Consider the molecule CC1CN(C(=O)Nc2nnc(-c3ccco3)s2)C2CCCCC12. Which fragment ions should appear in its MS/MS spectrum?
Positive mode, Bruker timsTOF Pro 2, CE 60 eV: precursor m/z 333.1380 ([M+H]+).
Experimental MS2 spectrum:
mz_array <- c(79.0546, 81.0703, 98.0068, 109.0657, 109.1019, 138.1289, 166.0082, 194.0028)
intensity_array <- c(29, 100, 16, 17, 12, 13, 27, 31)
label <- c("C6H7+", "C6H9+", NA, "C7H9O+", "C8H13+", "C9H16N+", "C6H4N3OS+", "C7H4N3O2S+")
